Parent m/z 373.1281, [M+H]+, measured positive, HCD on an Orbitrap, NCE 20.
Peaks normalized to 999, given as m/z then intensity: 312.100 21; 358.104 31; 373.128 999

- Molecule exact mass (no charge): 372.1209
- Which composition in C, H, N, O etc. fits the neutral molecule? C20H20O7
- Peak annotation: 358.104 C19H18O7+
- Classification: Phenylpropanoids and polyketides > Flavonoids > O-methylated flavonoids
- Give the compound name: Sinensetin
- SMILES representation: O(C)c1cc2oc(-c3ccc(OC)c(OC)c3)cc(=O)c2c(OC)c1OC
